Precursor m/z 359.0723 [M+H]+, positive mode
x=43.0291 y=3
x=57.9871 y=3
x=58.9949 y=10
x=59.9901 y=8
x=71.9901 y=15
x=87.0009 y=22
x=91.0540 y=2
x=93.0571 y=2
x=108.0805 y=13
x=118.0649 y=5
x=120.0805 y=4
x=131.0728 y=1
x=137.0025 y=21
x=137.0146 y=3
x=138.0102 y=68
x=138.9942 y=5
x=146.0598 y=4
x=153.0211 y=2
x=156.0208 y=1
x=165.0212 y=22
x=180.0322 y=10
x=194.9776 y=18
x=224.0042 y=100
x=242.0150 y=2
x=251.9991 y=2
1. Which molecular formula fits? C17H15ClN4OS
2. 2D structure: c1ccc(C)c(NC(=O)CSc2n[nH]c(-c3ccc(Cl)cc3)n2)c1
3. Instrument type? Orbitrap ID-X
4. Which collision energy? 60% (normalized)
